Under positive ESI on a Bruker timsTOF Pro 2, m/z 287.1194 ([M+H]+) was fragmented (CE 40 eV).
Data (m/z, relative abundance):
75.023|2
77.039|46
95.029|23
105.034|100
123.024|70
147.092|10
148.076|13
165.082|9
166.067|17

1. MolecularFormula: C16H15FN2O2
2. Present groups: amide, benzene ring, aryl fluoride
3. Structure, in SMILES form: O=C(NCCNC(=O)c1ccc(F)cc1)c1ccccc1
